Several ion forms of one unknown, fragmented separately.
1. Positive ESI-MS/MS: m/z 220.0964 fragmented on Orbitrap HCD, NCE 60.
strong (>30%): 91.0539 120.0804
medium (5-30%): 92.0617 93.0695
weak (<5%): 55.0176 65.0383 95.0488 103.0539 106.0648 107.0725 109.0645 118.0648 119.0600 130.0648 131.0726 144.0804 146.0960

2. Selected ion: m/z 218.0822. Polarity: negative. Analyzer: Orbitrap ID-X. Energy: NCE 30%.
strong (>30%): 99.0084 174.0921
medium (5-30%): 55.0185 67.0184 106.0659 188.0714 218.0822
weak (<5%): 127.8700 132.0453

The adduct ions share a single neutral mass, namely 219.0891 from 220.0964 as [M+H]+, 219.0895 from 218.0822 as [M-H]-.
- State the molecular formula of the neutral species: C12H13NO3
- Note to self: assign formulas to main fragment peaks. from the [M+H]+ precursor, 120.0804 C8H10N+; 118.0648 C8H8N+; 93.0695 C7H9+; 92.0617 C7H8+; 91.0539 C7H7+
- Compound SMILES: c1(N2CC(C(=O)O)CC2=O)ccccc1C
